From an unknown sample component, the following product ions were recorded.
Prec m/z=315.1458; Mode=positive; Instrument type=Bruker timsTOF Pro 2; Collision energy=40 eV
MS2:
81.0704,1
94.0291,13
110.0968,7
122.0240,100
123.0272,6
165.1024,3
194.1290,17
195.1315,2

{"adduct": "[M+H]+", "neutral_mass": "314.1379", "precursor_ion": "C16H19N4O3+", "fragments": "194.1290 C10H16N3O+; 122.0240 C6H4NO2+; 110.0968 C7H12N+; 94.0291 C5H4NO+", "formula": "C16H18N4O3", "rdbe": "10", "groups": "amide; pyridine; pyrrolidine", "smiles": "n1c(C)noc1C12CCCC1CN(C(=O)c1ccc(O)nc1)C2"}
